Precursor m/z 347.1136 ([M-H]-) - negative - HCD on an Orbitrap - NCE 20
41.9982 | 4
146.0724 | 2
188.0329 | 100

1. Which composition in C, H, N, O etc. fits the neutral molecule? C17H15F3N4O
2. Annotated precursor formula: C17H14F3N4O-
3. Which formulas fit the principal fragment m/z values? 188.0329 C8H5F3NO-, 41.9982 CNO-
4. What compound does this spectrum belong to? N-(2-{3-METHYL-3H-IMIDAZO[4,5-B]PYRIDIN-2-YL}ETHYL)-4-(TRIFLUOROMETHYL)BENZAMIDE
5. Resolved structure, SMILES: Cn1c(CCNC(=O)c2ccc(C(F)(F)F)cc2)nc2cccnc21
